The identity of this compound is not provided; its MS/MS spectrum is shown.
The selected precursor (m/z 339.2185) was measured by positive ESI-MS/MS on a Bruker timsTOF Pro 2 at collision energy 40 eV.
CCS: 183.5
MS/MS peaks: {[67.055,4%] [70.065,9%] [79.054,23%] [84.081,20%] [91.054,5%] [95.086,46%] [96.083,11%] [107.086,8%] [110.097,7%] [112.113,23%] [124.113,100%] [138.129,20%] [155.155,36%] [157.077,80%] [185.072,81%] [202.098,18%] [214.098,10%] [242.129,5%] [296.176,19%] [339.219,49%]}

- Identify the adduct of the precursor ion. [M+H]+
- Mass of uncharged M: 338.2107
- What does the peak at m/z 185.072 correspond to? C11H9N2O+
- Which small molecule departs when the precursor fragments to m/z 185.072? C9H18N2
- Formula: C20H26N4O
- Anyone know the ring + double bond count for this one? 10
- Functional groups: amide; tertiary amine; benzene ring; pyrrolidine; pyrazole
- Top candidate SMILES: CN1CCCC1C1CCCN1C(=O)Cc1ccc(-n2cccn2)cc1
